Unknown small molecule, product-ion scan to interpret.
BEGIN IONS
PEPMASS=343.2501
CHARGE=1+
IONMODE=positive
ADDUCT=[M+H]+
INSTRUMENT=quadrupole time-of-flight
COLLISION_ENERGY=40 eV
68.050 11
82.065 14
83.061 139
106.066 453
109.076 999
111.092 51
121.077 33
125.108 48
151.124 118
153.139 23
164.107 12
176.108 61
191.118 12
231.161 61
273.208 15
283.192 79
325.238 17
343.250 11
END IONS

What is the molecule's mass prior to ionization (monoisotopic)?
342.2420
Fragment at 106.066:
C7H8N+
Which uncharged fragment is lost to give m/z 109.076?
C14H22N2O
Which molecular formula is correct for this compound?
C20H30N4O
Substructures:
amide, secondary amine, benzene ring, pyrazole
Identify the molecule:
N-{4-[({1-[5-methyl-1-(propan-2-yl)-1H-pyrazol-4-yl]ethyl}amino)methyl]phenyl}butanamide
Candidate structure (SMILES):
CCCC(=O)Nc1ccc(CNC(C)c2cnn(C(C)C)c2C)cc1
